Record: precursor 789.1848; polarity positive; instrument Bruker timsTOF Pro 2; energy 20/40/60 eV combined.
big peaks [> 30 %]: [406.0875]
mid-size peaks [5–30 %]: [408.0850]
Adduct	[2M+Na]+
Neutral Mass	383.0973
Formula	C16H21N3O4S2
